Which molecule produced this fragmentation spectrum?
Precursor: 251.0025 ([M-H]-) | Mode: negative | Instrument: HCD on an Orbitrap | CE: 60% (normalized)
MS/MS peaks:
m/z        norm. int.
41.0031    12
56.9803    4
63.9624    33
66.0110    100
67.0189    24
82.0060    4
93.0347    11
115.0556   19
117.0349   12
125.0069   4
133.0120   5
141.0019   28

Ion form [M-H]-; neutral M computed as 251.0025 + 1.0073 = 252.0098.
Note: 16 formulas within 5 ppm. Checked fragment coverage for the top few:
C11H8O5S +2.1 ppm, 100%
C8H9FO6S -2.4 ppm, 93%
C9H10F2O2S2 +3.0 ppm, 100%
Tie-break: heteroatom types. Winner C11H8O5S (+2.1 ppm, RDBE 8); runner-up C9H10F2O2S2 needs more element kinds.
What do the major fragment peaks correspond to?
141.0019 C6H5O2S-, loss of C5H2O3
125.0069 C6H5OS-, loss of C5H2O4
82.0060 C4H2O2-, loss of C7H5O3S
67.0189 C4H3O-, loss of C7H4O4S
66.0110 C4H2O-, loss of C7H5O4S
63.9624 O2S-, loss of C11H7O3
Q: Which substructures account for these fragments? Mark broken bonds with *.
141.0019 *S(=O)(=O)c1ccccc1
67.0189 *c1ccoc1*
66.0110 *c1ccoc1*
Note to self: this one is O=C(O)c1ccoc1S(=O)(=O)c1ccccc1, C11H8O5S.
